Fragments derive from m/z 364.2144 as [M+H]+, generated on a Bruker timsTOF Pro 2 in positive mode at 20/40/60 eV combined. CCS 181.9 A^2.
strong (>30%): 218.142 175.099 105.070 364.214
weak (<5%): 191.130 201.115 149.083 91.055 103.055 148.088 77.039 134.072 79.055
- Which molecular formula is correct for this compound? C21H25N5O
- Structure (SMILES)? Cc1nnc(N2CCN(C(=O)CC(C)c3ccccc3)CC2)c(C#N)c1C
- Compound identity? 5,6-dimethyl-3-[4-(3-phenylbutanoyl)piperazin-1-yl]pyridazine-4-carbonitrile
